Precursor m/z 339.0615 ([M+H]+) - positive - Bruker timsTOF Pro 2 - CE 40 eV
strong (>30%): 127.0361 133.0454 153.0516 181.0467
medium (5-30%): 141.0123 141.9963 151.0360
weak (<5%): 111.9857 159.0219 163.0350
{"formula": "C15H12F2N2O3S", "rdbe": "10", "smiles": "s1cc(C(=O)O)nc1CNC(=O)C1CC1c1cc(F)ccc1F"}
